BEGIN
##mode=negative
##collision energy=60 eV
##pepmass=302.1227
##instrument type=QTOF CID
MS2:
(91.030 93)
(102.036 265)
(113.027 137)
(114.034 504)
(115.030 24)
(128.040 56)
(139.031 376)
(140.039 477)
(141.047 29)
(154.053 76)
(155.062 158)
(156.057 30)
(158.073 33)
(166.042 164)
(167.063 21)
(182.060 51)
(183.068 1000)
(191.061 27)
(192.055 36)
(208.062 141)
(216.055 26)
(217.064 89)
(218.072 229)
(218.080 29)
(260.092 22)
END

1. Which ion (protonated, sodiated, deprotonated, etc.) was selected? [M-H]-
2. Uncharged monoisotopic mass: 303.1296
3. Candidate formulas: C15H15F2N5 (+1.4 ppm), C8H22ClN5O5 (-3.2 ppm), C10H22FNO8 (-9.8 ppm); 32 CHNOPSFCl formulas within 10 ppm
4. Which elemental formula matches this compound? C15H15F2N5
5. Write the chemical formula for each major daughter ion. 208.062 C11H6N5-, 183.068 C10H7N4-, 182.060 C10H6N4-, 166.042 C10H4N3-
6. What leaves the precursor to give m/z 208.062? C4H8F2
7. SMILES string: Cc1nnc2c3ccccc3c(NC3CCC(F)(F)C3)nn12
